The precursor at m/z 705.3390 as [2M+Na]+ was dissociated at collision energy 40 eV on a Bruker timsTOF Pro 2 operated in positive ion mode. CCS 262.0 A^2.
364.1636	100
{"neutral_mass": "341.1739", "formula": "C19H23N3O3", "precursor_ion": "C38H46N6NaO6+"}
